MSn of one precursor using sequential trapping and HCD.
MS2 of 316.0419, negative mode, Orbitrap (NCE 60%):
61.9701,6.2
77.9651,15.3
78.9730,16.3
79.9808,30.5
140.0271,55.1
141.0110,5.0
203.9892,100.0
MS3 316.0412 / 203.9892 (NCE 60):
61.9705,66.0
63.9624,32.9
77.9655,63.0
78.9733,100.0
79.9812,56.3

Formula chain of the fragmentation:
C13H15ClNO4S-, minus C6H8O2 gives C7H7ClNO2S-
Adduct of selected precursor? [M-H]-
So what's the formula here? C13H16ClNO4S
2D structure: Cc1cc(Cl)ccc1S(=O)(=O)NCC1(C(=O)O)CCC1
